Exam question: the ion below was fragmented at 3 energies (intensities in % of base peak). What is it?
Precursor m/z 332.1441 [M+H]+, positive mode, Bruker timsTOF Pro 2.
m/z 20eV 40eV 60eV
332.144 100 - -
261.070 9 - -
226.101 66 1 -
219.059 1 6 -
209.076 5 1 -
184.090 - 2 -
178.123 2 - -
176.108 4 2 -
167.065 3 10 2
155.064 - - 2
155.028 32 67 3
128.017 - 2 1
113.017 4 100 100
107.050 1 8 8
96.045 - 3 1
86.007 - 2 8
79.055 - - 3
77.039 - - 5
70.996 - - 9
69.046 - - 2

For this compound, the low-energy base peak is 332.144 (C17H22N3O2S+) and the high-energy base peak is 113.017 (C4H5N2S+).
- Molecular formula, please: C17H21N3O2S
- Structure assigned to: N-{4-[(2,2-dimethyl-2,3,4,5-tetrahydro-1,4-benzoxazepin-4-yl)methyl]-1,3-thiazol-2-yl}acetamide
- 2D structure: CC(=O)Nc1nc(CN2Cc3ccccc3OC(C)(C)C2)cs1
